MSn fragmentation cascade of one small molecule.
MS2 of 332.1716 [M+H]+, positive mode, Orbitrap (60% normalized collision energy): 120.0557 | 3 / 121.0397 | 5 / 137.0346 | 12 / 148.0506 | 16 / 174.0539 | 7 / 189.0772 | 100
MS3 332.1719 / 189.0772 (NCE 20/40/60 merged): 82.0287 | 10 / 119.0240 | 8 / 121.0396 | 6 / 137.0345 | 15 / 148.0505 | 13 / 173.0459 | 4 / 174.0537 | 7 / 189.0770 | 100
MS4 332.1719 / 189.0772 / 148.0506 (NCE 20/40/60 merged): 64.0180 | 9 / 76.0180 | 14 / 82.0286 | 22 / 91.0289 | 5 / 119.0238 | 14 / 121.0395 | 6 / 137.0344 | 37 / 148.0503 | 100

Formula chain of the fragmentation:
C16H22N5O3+, minus C7H13NO2 gives C9H9N4O+, minus C2H3N gives C7H6N3O+
formula	C16H21N5O3
name	N-{1,3-dimethyl-1H-pyrazolo[3,4-b]pyridin-5-yl}-2,6-dioxa-9-azaspiro[4.5]decane-9-carboxamide
smiles	Cc1nn(C)c2ncc(NC(=O)N3CCOC4(CCOC4)C3)cc12
